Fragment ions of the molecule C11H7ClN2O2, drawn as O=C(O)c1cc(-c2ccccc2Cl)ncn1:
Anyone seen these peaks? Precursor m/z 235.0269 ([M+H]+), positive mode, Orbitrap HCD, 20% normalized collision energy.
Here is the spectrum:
large (>30%): 180.0209	189.0213	235.0268
medium (5-30%): 162.0105	191.0370
